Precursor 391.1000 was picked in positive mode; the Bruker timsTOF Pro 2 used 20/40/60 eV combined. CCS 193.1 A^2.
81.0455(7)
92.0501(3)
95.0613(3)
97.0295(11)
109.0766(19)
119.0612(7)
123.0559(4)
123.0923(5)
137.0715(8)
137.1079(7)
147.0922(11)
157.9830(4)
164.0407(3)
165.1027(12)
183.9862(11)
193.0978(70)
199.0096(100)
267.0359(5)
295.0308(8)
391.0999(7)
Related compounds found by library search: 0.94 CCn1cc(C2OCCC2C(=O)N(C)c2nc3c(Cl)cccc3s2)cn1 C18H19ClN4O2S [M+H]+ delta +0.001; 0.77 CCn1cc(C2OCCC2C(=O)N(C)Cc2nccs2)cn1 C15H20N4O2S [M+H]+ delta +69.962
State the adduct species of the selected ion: [M+H]+
What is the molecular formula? C18H19ClN4O2S
Enter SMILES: CCn1cc(C2OCCC2C(=O)N(C)c2nc3cccc(Cl)c3s2)cn1
